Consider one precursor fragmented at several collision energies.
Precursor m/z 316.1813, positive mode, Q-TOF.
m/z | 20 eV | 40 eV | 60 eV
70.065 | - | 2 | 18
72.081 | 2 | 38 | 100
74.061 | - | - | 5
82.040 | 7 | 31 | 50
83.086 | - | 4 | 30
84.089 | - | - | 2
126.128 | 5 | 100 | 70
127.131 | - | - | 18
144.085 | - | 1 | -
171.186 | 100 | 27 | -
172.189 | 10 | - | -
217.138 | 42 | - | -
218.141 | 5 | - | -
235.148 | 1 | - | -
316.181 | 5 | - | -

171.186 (C10H23N2+) is most intense at low collision energy but is overtaken by 72.081 (C4H10N+) at high collision energy.
1. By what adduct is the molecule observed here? [M+H]+
2. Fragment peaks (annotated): 217.138 C10H21N2OS+, 171.186 C10H23N2+, 126.128 C8H16N+, 83.086 C6H11+, 82.040 C3H4N3+, 72.081 C4H10N+, 70.065 C4H8N+
3. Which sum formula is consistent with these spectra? C13H25N5O2S
4. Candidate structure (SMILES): CN(C)CCN(C1CCCCC1)S(=O)(=O)c1cnnn1C
5. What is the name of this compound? N-cyclohexyl-N-[2-(dimethylamino)ethyl]-1-methyl-1H-1,2,3-triazole-5-sulfonamide
